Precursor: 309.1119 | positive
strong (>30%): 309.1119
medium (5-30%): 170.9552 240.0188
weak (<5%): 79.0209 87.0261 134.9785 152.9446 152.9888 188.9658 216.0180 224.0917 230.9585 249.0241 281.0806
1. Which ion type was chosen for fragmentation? [M+Na]+
2. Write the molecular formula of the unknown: C15H15FN4O
3. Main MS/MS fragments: 281.0806 C13H11FN4NaO+
4. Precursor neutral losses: C2H4 (ethylene) to 281.0806
5. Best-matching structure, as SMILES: O=C(Nc1ccn(-c2ncccc2F)n1)C1CC12CCC2
6. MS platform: Orbitrap ID-X
7. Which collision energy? NCE 20
